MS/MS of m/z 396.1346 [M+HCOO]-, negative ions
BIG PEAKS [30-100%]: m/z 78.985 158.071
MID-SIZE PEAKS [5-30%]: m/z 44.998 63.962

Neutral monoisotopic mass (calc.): 351.1365. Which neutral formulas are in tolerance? C15H21N5O3S (-0.3 ppm), C9H24Cl2FN7O2 (+3.2 ppm), C10H16F3N9O2 (-4.3 ppm); 31 CHNOPSFCl formulas within 5 ppm. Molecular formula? C15H21N5O3S. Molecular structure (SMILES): N(CCn1nc(-c2ccncc2)cc1C)C(=O)CN(C)S(C)(=O)=O. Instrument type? Orbitrap ID-X. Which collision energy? 60% (normalized).
